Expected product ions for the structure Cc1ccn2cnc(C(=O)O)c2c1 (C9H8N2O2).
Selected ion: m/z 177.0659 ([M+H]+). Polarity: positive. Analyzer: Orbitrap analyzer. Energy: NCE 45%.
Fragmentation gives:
177.0660  630 "C9H9N2O2+"
159.0553  999 "C9H7N2O+"
149.0709  516 "C8H9N2O+"
131.0604  669 "C8H7N2+"
110.0600  58
105.0447  57
104.0494  758
95.0491  226
92.0495  40
86.0035  187
79.0542  168
77.0385  49
65.0385  22
